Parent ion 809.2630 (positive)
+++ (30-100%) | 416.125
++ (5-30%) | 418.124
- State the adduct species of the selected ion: [2M+Na]+
- Neutral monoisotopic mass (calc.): 393.1358
- Formula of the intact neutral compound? C18H23N3O5S
- Instrument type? Bruker timsTOF Pro 2
- Which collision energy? 20/40/60 eV combined
- CCS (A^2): 268.9
